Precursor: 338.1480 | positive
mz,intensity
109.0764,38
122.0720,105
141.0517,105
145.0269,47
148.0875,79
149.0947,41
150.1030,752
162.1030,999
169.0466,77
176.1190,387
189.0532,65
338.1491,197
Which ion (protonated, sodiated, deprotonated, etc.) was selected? [M+H]+. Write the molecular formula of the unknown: C17H18F3N3O. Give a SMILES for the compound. FC(F)(F)c1ccc(OCCn2nc(C3CC3)nc2C2CC2)cc1. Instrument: Bruker timsTOF Pro 2. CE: 40 eV. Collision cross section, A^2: 179.0.
